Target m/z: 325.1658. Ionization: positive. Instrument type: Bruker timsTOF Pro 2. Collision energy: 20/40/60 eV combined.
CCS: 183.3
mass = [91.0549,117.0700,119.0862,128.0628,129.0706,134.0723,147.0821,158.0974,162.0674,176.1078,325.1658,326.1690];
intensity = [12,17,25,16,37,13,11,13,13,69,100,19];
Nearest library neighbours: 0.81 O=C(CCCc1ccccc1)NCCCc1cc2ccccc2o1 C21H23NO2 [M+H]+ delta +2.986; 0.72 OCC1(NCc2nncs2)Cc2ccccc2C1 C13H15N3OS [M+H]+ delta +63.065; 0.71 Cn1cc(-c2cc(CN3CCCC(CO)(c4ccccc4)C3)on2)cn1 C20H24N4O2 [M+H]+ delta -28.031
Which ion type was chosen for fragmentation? [M+H]+
neutral_monoisotopic_mass: 324.1586
Proposed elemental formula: C18H20N4O2
Which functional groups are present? alcohol, tertiary amine, benzene ring, pyrazole
Identify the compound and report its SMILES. Cn1cc(-c2cc(CN3CCc4ccccc4C3CO)on2)cn1
Compound: (2-{[3-(1-methyl-1H-pyrazol-4-yl)-1,2-oxazol-5-yl]methyl}-1,2,3,4-tetrahydroisoquinolin-1-yl)methanol
